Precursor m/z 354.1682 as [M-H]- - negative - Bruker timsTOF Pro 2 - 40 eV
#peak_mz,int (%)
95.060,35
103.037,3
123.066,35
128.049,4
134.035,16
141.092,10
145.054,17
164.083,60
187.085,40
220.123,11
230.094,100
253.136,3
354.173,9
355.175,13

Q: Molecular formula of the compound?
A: C17H21N7O2
Q: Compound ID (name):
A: 1-[(4-methoxyphenyl)methyl]-N-[1-(1H-1,2,3,4-tetrazol-5-yl)butyl]-1H-pyrazole-4-carboxamide
Q: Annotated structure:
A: CCCC(NC(=O)c1cnn(Cc2ccc(OC)cc2)c1)c1nnn[nH]1
